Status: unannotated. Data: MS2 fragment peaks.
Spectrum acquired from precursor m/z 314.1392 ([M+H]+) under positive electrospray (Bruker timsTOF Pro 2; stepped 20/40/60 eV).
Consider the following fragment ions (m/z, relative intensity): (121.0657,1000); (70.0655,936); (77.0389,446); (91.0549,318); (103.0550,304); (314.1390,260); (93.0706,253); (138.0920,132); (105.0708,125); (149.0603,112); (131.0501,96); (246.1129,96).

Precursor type [M+H]+; M(neutral) = 314.1392 - 1.0073 = 313.1319 Da.
Mass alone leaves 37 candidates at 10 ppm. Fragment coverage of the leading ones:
C11H19N7O2S -0.5 ppm, 100%
C18H19NO4 +1.6 ppm, 100%
C13H20ClN5O2 +4.4 ppm, 100%
C12H20N5O3P +4.9 ppm, 100%
C11H16FN7O3 +6.6 ppm, 100%
Tied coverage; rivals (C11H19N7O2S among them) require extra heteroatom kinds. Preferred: C18H19NO4, +1.6 ppm, RDBE 10.
Sub-formulas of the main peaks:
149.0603 C9H9O2+, loss of C9H11NO2
138.0920 C8H12NO+, loss of C10H8O3
121.0657 C8H9O+, loss of C10H11NO3
105.0708 C8H9+, loss of C10H11NO4
103.0550 C8H7+, loss of C10H13NO4
93.0706 C7H9+, loss of C11H11NO4
91.0549 C7H7+, loss of C11H13NO4; benzyl/tropylium
77.0389 C6H5+, loss of C12H15NO4; phenyl
70.0655 C4H8N+, loss of C14H12O4; pyrrolinium (proline/pyrrolidine immonium)
Portions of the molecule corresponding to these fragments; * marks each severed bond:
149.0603 *CCc1ccc(C(=O)O)cc1
138.0920 *N1CCCC1c1ccco1
121.0657 *CCCC(*)c1ccco1
105.0708 *CCc1ccc(*)cc1
Structure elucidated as O=C(O)c1ccc(CCC(=O)N2CCCC2c2ccco2)cc1; its formula is C18H19NO4.
